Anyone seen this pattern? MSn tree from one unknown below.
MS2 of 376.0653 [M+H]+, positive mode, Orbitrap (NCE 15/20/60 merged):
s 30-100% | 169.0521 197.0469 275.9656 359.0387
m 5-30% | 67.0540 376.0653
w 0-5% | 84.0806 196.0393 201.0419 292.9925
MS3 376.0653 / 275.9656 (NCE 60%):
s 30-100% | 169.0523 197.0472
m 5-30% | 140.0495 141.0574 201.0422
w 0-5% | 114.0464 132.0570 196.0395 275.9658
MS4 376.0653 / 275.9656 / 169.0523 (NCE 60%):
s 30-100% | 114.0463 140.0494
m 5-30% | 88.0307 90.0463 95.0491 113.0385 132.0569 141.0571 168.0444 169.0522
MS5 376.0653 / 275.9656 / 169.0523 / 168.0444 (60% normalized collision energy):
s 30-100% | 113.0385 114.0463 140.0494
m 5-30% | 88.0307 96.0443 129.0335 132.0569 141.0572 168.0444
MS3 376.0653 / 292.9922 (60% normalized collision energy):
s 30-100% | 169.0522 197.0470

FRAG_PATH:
C17H19BrN3O2+, minus C5H12N2 gives C12H7BrNO2+, minus CBrO gives C11H7NO+, minus H gives C11H6NO+
C17H19BrN3O2+, minus C5H9N gives C12H10BrN2O2+
Which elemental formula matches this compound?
C17H18BrN3O2
Structure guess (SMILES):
C(NC(=O)c1cccnc1Oc1ccc(Br)cc1)C(N)C1CC1
